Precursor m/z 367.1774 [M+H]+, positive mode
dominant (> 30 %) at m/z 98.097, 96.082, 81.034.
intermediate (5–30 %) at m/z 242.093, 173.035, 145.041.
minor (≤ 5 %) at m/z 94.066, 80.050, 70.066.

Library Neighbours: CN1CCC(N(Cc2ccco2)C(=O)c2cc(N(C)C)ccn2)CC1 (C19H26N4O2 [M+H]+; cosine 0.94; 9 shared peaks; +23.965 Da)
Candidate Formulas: C20H22N4O3 (+2.5 ppm), C20H30O2S2 (+3.8 ppm), C12H26N6O5S (+4.3 ppm), C13H19FN10O2 (+6.8 ppm), C15H20F2N8O (-7.3 ppm); 64 CHNOPSFCl formulas within 10 ppm
Formula: C20H22N4O3
Fragments: 242.093 C13H12N3O2+, 173.035 C9H5N2O2+, 98.097 C6H12N+, 96.082 C6H10N+, 81.034 C5H5O+
Groups: amide, tertiary amine, benzene ring, piperidine, furan
Smiles: CN1CCC(N(Cc2ccco2)C(=O)c2n[nH]c3ccccc3c2=O)CC1
Instrument: Bruker timsTOF Pro 2
Collision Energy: 40 eV
Ccs: 185.6
